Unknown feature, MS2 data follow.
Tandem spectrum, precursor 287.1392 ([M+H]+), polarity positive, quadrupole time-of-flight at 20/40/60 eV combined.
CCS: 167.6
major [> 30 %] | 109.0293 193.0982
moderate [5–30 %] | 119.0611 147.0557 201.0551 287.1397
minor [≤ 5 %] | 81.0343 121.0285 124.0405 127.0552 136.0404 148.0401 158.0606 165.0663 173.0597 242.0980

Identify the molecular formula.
C16H18N2O3
Translate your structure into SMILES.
c1(OCc2ccoc2C(=O)N2CCC(N)C2)ccccc1
